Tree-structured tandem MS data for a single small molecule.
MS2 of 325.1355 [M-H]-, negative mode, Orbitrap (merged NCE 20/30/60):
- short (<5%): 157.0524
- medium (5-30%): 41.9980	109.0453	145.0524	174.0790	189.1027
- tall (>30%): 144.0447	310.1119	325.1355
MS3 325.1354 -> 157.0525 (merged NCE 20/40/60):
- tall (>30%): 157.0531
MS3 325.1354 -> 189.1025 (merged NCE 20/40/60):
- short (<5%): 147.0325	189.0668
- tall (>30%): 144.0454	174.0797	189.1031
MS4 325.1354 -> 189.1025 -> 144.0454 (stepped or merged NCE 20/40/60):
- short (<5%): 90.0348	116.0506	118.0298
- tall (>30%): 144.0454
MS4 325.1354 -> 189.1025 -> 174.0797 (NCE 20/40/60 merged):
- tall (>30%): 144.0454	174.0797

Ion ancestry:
C19H18FN2O2- -(C9H11FNO)-> C10H7NO-
C19H18FN2O2- -(C8H5FO)-> C11H13N2O- -(C2H7N)-> C9H6NO-
C19H18FN2O2- -(C8H5FO)-> C11H13N2O- -(CH3)-> C10H10N2O-
Formula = C19H19FN2O2
Smiles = COc1ccc2[nH]cc(CCNC(=O)Cc3ccc(F)cc3)c2c1
